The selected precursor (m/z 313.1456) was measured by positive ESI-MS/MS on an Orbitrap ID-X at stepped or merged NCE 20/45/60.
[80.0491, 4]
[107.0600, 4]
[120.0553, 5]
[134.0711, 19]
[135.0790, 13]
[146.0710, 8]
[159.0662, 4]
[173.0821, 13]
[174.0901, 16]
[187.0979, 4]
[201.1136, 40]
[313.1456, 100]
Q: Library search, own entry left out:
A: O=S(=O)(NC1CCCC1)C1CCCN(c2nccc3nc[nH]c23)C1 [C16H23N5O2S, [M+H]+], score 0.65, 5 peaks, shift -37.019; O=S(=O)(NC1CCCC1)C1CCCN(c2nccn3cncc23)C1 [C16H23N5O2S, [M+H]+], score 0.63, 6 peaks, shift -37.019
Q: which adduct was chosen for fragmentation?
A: [M+H]+
Q: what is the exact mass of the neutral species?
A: 312.1386
Q: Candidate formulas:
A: C17H17FN4O (-1.0 ppm), C19H21ClN2 (-3.2 ppm), C10H14F2N10 (+3.9 ppm), C12H26ClN2O3P (+4.4 ppm); 20 CHNOPSFCl formulas within 5 ppm
Q: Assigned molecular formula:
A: C17H17FN4O
Q: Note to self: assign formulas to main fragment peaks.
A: 201.1136 C11H13N4+; 187.0979 C10H11N4+; 174.0901 C9H10N4+; 173.0821 C9H9N4+; 159.0662 C8H7N4+; 146.0710 C8H8N3+; 120.0553 C6H6N3+
Q: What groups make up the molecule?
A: benzene ring, pyrazole, aryl fluoride
Q: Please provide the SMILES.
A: Fc1ccc(OCCNc2nccn3nc(C4CC4)cc23)cc1
